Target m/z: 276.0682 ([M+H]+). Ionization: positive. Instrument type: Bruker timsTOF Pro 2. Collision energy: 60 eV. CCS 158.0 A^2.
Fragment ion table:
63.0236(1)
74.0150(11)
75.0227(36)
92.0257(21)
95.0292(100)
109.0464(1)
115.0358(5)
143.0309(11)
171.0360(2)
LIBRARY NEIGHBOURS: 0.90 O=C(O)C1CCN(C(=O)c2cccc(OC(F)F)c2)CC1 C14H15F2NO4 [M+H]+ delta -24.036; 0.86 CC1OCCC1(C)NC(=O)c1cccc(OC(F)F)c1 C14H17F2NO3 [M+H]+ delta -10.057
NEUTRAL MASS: 275.0605
CANDIDATE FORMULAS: C11H11F2NO5 (+1.4 ppm), C8H12F3NO6 (-2.7 ppm), C6H12ClF2N5O3 (+4.5 ppm); 33 CHNOPSFCl formulas within 10 ppm
FORMULA: C11H11F2NO5
PRECURSOR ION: C11H12F2NO5+
FRAGMENTS: 143.0309 C7H5F2O+; 95.0292 C6H4F+; 92.0257 C6H4O+; 75.0227 C6H3+; 74.0150 C6H2+
SMILES: O=C(NC(CO)C(=O)O)c1cccc(OC(F)F)c1
NAME: (2S)-2-{[3-(difluoromethoxy)phenyl]formamido}-3-hydroxypropanoic acid
